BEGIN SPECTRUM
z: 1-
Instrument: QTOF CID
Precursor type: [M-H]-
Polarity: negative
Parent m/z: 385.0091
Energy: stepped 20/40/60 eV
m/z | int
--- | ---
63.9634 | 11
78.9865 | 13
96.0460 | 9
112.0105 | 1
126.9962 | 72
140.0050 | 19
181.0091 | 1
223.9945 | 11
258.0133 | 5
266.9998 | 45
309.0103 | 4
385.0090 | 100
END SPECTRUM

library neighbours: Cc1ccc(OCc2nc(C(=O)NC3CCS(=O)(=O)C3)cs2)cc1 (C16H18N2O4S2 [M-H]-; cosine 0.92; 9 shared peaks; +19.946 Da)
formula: C15H15ClN2O4S2
name: 2-[(4-chlorophenoxy)methyl]-N-(1,1-dioxo-1lambda6-thiolan-3-yl)-1,3-thiazole-4-carboxamide
smiles: n1c(C(=O)NC2CCS(=O)(=O)C2)csc1COc1ccc(Cl)cc1
